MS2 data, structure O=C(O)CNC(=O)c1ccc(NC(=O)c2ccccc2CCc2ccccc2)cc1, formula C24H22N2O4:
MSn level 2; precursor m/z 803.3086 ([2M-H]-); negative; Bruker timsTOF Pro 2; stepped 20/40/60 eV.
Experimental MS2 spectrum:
401.1518|100
357.1620|20
300.1399|9
207.0814|5
149.0717|6
92.0506|4
